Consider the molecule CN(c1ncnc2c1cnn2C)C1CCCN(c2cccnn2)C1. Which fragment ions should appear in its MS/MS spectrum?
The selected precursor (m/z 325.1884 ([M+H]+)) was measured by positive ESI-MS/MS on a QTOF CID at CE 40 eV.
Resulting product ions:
High [30-100%]: 162.1031 [C9H12N3+] 108.0562 [C5H6N3+]
Mid [5-30%]: 325.1897 [C16H21N8+] 230.1404 [C12H16N5+] 188.0935 [C9H10N5+] 164.0937 [C7H10N5+] 134.0717 [C7H8N3+] 120.0562 [C6H6N3+] 81.0456 [C4H5N2+]
Low [0-5%]: 145.0764 [C9H9N2+] 96.0566 [C4H6N3+]
Collision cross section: 171.0
